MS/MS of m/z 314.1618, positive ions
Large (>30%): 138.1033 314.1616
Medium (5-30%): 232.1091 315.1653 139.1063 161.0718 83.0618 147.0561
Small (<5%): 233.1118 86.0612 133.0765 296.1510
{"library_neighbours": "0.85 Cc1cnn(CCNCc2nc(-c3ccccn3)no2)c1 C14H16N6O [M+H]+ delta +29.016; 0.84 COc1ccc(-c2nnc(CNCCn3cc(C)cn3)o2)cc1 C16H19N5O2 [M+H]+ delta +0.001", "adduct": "[M+H]+", "formula": "C16H19N5O2", "groups": "amide; lactam; secondary amine; benzene ring; pyrazole", "name": "4-(2-{[2-(4-methyl-1H-pyrazol-1-yl)ethyl]amino}acetyl)-1,2,3,4-tetrahydroquinoxalin-2-one", "smiles": "Cc1cnn(CCNCC(=O)N2CC(=O)Nc3ccccc32)c1", "instrument": "Bruker timsTOF Pro 2", "collision_energy": "20 eV", "ccs": "176.9"}
